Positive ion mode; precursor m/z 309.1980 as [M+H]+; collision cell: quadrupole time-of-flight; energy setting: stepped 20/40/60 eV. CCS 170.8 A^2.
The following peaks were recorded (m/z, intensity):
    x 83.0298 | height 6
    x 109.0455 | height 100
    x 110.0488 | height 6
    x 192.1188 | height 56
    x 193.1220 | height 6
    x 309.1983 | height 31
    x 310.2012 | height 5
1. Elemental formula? C17H25FN2O2
2. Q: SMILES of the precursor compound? OC1(CNC2CCN(Cc3cccc(F)c3)CC2)CCOC1
3. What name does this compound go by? 3-[({1-[(3-fluorophenyl)methyl]piperidin-4-yl}amino)methyl]oxolan-3-ol
